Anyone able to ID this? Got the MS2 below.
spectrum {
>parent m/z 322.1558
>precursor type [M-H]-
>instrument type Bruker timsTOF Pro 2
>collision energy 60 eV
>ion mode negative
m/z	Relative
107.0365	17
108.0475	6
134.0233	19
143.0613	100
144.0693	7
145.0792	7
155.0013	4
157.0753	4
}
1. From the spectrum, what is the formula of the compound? C19H21N3O2
2. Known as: N-(2-ethoxyphenyl)-2-(2-ethyl-1H-1,3-benzodiazol-1-yl)acetamide
3. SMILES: CCOc1ccccc1NC(=O)Cn1c(CC)nc2ccccc21
